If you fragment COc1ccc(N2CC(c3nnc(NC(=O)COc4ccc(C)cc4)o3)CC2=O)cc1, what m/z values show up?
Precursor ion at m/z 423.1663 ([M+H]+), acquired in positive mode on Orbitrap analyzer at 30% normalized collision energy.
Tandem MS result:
abundant (30-100%): 136.0751 [C8H10NO+], 287.1140 [C14H15N4O3+] | less abundant (5-30%): 121.0642 [C8H9O+], 190.0858 [C11H12NO2+], 275.1140 [C13H15N4O3+] | low abundance (0-5%): 93.0693 [C7H9+], 152.0447 [C6H6N3O2+], 206.0921 [C10H12N3O2+], 218.0809, 258.0873 [C13H12N3O3+], 260.1028 [C13H14N3O3+], 423.1673 [C22H23N4O5+]
